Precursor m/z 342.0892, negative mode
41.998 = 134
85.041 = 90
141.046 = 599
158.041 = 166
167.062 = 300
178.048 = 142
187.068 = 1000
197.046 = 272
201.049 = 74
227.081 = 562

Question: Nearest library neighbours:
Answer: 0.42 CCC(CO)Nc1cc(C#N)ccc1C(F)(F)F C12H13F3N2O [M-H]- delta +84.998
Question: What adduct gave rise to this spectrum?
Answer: [M-H]-
Question: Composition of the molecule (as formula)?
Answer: C15H16F3N3OS
Question: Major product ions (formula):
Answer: 227.081 C11H10F3N2-, 197.046 C10H6F3N-, 187.068 C11H8FN2-, 178.048 C10H6F2N-, 167.062 C11H7N2-, 158.041 C10H5FN-, 85.041 C3H5N2O-, 41.998 CNO-
Question: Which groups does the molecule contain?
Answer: amide; secondary amine; thioether; benzene ring; indole; trifluoromethyl
Question: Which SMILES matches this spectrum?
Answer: N1CSCC1C(=O)NCCc1c(C(F)(F)F)[nH]c2ccccc12
Question: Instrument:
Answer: Orbitrap ID-X
Question: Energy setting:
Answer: NCE 60
